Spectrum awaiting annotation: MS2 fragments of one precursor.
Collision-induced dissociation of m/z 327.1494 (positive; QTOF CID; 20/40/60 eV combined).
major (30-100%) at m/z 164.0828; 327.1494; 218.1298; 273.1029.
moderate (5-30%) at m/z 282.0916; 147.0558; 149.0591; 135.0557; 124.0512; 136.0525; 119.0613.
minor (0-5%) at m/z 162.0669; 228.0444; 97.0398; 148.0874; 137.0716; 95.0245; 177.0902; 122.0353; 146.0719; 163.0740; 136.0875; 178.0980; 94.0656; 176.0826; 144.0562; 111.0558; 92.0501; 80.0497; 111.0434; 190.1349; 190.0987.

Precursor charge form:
[M+H]+
Which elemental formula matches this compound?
C14H22N4O3S
Proper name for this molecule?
1-(3-cyclobutoxypyrazin-2-yl)-N-ethylpyrrolidine-3-sulfonamide
Translate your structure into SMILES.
C1CN(c2nccnc2OC2CCC2)CC1S(=O)(=O)NCC
